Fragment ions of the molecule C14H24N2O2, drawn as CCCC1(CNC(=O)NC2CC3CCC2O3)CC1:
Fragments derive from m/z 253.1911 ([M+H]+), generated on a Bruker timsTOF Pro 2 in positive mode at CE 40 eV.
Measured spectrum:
114.1283(27.0%) [C7H16N+] 114.0917(100.0%) [C6H12NO+] 97.0650(64.3%) [C6H9O+] 96.0812(42.8%) [C6H10N+] 79.0545(85.9%) [C6H7+] 77.0389(25.7%) [C6H5+] 72.0813(6.7%) [C4H10N+] 72.0447(10.4%) [C3H6NO+] 70.0655(7.5%) [C4H8N+] 67.0545(10.0%) [C5H7+]
CCS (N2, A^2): 159.6
